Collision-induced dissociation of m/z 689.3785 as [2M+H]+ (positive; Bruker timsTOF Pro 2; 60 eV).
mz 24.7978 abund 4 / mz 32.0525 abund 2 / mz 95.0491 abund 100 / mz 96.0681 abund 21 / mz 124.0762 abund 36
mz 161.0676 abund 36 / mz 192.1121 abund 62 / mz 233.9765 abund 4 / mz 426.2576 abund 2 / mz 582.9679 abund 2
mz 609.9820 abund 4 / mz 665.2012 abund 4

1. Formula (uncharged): C18H24N4O3
2. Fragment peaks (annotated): 192.1121 C10H14N3O+; 124.0762 C7H10NO+; 96.0681 C5H8N2+; 95.0491 C6H7O+
3. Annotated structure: Cc1ccoc1CN(C)C(=O)C1CC(=O)N(C)C1c1cnn(C)c1C
